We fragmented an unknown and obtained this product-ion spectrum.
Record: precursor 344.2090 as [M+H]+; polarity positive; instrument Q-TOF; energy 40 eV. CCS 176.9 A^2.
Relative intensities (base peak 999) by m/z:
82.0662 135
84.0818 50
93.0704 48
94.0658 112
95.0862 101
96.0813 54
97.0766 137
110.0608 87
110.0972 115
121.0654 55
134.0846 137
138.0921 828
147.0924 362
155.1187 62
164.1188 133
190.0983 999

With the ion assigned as [M+H]+, the free molecule has mass 344.2090 - 1.0073 = 343.2017.
Candidate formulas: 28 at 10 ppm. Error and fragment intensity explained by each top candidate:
C15H26FN5O3 -0.7 ppm, 71%
C16H30N3O3P -2.2 ppm, 71%
C18H25N5O2 +2.6 ppm, 100%
C13H26ClN9 +5.1 ppm, 71%
Peak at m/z 138.0921: consistent with C8H12NO+ from C18H25N5O2, impossible for C13H26ClN9.
The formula C18H25N5O2 best accounts for the observed fragments, at +2.6 ppm and RDBE 9.
How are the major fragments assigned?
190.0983 C10H12N3O+, loss of C8H14N2O
164.1188 C9H14N3+, loss of C9H12N2O2
147.0924 C9H11N2+, loss of C9H15N3O2
138.0921 C8H12NO+, loss of C10H14N4O
134.0846 C8H10N2+, loss of C10H16N3O2
97.0766 C5H9N2+, loss of C13H17N3O2
82.0662 C5H8N+, loss of C13H18N4O2
Answer: C18H25N5O2, C1CC1c1ncc(CCNC(=O)NC2CCC(=O)NC23CCC3)cn1
